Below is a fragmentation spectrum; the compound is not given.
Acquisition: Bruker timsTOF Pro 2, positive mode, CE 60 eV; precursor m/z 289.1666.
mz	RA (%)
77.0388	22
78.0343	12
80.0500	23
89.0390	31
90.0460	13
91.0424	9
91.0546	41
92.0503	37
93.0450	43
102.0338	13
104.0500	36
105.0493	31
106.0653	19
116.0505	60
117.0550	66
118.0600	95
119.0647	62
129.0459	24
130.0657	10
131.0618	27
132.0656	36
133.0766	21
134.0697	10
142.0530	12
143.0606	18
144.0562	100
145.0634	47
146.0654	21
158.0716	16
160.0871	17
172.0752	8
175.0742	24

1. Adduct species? [M+H]+
2. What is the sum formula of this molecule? C15H20N4O2
3. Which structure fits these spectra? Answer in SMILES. CCN(CC)C(=O)c1cc(C2CC2)nc2c1c(=O)[nH]n2C
4. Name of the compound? 6-cyclopropyl-N,N-diethyl-1-methyl-3-oxo-1H,2H,3H-pyrazolo[3,4-b]pyridine-4-carboxamide
